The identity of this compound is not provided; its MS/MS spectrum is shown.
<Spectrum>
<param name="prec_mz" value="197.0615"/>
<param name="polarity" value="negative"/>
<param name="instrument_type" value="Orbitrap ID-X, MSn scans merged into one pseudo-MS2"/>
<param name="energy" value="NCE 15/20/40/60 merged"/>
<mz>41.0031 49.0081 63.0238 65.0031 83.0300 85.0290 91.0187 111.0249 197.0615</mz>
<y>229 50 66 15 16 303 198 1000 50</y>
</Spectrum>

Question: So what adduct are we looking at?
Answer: [M-H]-
Question: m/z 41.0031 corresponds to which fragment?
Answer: C2HO-
Question: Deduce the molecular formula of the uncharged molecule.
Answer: C10H11FO3
Question: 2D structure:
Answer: Fc1ccc(OC(C)(C)C(=O)O)cc1
